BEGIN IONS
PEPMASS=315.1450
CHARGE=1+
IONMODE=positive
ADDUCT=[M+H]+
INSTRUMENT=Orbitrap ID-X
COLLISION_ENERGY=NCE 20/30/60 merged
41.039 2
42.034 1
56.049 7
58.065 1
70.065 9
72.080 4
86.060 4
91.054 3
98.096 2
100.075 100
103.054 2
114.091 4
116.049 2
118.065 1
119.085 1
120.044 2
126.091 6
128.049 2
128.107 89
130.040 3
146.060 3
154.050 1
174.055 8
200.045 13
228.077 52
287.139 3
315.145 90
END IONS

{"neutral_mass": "314.1379", "formula": "C16H18N4O3", "fragments": "228.077 C12H10N3O2+, 200.045 C10H6N3O2+, 128.107 C7H14NO+, 126.091 C7H12NO+, 114.091 C6H12NO+, 100.075 C5H10NO+, 70.065 C4H8N+, 56.049 C3H6N+", "smiles": "c1ccc2c(c1)oc(=O)c1nnn(CCCN3CCOCC3)c12"}
